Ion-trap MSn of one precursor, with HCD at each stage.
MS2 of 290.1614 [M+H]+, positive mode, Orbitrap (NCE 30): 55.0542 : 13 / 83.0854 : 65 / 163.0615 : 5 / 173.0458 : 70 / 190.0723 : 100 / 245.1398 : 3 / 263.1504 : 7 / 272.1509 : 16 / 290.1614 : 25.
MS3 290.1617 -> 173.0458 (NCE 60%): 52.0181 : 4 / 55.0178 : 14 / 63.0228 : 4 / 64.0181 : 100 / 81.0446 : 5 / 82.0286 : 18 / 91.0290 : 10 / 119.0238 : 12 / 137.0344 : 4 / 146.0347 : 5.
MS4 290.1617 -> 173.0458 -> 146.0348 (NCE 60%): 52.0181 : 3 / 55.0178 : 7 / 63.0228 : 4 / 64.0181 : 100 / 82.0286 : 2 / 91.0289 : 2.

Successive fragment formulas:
C14H20N5O2+ -(C6H15NO)-> C8H5N4O+ -(CHN)-> C7H4N3O+
1. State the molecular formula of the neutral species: C14H19N5O2
2. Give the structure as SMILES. CC(C)(O)C(C)(C)NC(=O)c1ccc(-n2cncn2)nc1
